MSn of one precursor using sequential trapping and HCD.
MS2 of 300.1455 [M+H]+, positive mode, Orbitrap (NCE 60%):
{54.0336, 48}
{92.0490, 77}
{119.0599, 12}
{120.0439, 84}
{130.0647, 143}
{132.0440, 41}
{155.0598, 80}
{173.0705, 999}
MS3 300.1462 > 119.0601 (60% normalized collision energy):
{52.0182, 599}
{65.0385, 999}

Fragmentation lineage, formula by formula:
C15H18N5O2+ -(C8H11N3O2)-> C7H7N2+
FORMULA: C15H17N5O2
SMILES: CC(O)Cc1cn(CCc2nc3ccccc3c(=O)[nH]2)nn1
NAME: 2-{2-[4-(2-hydroxypropyl)-1H-1,2,3-triazol-1-yl]ethyl}-3,4-dihydroquinazolin-4-one
